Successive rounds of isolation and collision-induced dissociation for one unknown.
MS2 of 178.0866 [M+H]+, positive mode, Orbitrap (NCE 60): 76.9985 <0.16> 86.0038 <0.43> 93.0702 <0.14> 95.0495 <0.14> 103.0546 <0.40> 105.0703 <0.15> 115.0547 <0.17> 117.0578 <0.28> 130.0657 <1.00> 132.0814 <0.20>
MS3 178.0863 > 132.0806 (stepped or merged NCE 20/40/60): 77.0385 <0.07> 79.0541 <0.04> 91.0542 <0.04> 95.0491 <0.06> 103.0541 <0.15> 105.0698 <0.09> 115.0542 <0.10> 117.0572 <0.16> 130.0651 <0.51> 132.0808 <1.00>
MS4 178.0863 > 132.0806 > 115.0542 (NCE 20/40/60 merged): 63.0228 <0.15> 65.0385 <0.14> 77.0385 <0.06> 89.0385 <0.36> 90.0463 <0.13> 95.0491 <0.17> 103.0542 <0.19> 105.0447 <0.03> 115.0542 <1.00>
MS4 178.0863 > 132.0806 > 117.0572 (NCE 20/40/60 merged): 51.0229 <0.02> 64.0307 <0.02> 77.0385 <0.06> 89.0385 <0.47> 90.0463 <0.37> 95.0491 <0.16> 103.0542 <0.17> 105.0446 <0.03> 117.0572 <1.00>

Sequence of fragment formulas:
C10H12NO2+ -(CH2O2)-> C9H10N+ -(H3N)-> C9H7+
C10H12NO2+ -(CH2O2)-> C9H10N+ -(CH3)-> C8H7N+
Formula: C10H11NO2
Smiles: O=C(O)C1CNCc2ccccc21
